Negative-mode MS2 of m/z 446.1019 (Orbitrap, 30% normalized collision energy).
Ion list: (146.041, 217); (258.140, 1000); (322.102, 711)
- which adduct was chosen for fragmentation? [M-H]-
- Best-fit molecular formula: C21H22FN3O3S2
- Can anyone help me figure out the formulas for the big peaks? 322.102 C18H16N3OS-; 258.140 C15H17FN3-
- Groups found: amide; sulfonamide; benzene ring; thiophene; aryl fluoride
- Annotation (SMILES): CC1=C(c2ccc(F)cc2)S(=O)(=O)N=C1N1CCCN(C(=O)Cc2ccsc2)CC1
- What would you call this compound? 1-{4-[5-(4-FLUOROPHENYL)-4-METHYL-1,1-DIOXIDO-3-ISOTHIAZOLYL]-1,4-DIAZEPAN-1-YL}-2-(3-THIENYL)ETHANONE
